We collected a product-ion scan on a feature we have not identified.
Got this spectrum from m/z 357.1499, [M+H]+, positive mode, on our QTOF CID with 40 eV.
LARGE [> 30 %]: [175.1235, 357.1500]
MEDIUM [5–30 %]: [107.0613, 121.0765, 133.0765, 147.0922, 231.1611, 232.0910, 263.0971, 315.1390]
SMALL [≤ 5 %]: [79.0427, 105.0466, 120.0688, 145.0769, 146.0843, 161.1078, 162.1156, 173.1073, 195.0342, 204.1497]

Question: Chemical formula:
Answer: C17H20N6OS
Question: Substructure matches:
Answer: aniline nitrogen, pyridine, piperidine
Question: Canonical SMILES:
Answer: CN(CC1CCN(c2ccncc2)CC1)c1nnc(-c2ccon2)s1
